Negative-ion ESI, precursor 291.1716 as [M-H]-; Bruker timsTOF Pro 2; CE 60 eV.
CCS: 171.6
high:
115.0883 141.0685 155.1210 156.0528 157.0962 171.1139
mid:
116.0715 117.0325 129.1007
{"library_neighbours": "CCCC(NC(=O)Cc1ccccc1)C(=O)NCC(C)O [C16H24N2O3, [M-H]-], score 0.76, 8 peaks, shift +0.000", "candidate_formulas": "C16H24N2O3 (+0.6 ppm), C14H26F2N2S (+1.4 ppm), C13H25FN2O4 (-3.3 ppm), C16H27ClF2 (+6.6 ppm), C14H23F3N2O (+9.0 ppm); 14 CHNOPSFCl formulas within 10 ppm", "formula": "C16H24N2O3", "fragments": "171.1139 C8H15N2O2-, 157.0962 C7H13N2O2-, 156.0528 C6H8N2O3-, 141.0685 C6H9N2O2-, 116.0715 C5H10NO2-, 115.0883 C5H11N2O-", "smiles": "C(NC(=O)C(NC(=O)Cc1ccccc1)C(C)C)C(C)O"}
